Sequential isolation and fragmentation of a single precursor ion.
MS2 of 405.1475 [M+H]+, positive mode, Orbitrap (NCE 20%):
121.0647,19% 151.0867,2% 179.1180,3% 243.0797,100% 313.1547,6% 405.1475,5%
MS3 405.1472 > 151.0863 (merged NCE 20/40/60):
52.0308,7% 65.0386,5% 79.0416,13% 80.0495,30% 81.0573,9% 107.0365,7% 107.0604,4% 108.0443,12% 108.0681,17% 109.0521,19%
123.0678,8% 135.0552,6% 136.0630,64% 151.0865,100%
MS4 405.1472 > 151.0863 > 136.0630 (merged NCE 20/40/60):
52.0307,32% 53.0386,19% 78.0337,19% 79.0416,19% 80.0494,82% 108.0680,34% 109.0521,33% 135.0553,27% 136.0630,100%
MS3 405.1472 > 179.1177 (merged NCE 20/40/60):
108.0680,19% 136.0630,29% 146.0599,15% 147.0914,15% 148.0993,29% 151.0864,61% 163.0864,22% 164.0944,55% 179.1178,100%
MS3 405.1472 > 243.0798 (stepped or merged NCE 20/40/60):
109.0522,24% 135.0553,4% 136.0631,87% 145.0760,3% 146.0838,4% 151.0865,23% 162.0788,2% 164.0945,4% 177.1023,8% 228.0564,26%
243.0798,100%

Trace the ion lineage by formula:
C20H25N2O5S+ -(C12H14O4S)-> C8H11N2O+ -(CH3)-> C7H8N2O+
C20H25N2O5S+ -(C10H10O4S)-> C10H15N2O+
C20H25N2O5S+ -(C10H10O2)-> C10H15N2O3S+
{"formula": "C20H24N2O5S", "smiles": "COc1ccc(CCC(=O)Nc2cc(N3CCCS3(=O)=O)ccc2OC)cc1"}
